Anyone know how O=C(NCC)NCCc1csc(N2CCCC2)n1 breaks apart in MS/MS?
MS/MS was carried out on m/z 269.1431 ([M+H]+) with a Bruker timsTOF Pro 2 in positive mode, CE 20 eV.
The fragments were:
mz:169.080 i:4
mz:181.080 i:100
mz:198.107 i:7
mz:224.086 i:50
mz:269.144 i:8
Collision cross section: 161.1
